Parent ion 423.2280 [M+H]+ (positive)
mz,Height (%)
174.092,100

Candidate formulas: C16H32FN6O4P (+0.1 ppm), C25H30N2O4 (+0.4 ppm), C20H31ClN6O2 (+2.4 ppm), C24H35ClO4 (-3.9 ppm); 49 CHNOPSFCl formulas within 5 ppm
Composition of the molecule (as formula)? C25H30N2O4
For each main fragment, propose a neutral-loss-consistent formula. 174.092 C11H12NO+
Translate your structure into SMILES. CCOC1CCN(Cc2c(OC)cc(C)c3[nH]ccc23)C(c2ccc(C(=O)O)cc2)C1
Q: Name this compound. Iptacopan
Instrument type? Orbitrap ID-X
CE: NCE 15%
